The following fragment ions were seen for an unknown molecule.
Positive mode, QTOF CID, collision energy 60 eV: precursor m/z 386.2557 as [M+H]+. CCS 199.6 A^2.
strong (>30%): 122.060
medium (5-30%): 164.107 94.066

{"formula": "C21H31N5O2", "smiles": "Cc1cc(C(=O)N2CCCN(Cc3noc(C4CC4)n3)CC2)c(C)n1C(C)C"}
